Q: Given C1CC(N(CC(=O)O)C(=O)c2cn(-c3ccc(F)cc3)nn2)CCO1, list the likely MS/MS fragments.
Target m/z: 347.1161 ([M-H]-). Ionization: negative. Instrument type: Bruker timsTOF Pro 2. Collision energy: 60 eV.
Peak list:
97.016	16
98.024	100
110.041	12
114.034	6
124.040	56
126.034	6
134.041	27
135.036	5
137.048	7
152.073	5
158.082	23
161.051	3
162.037	3
182.082	59
189.047	6
191.060	10
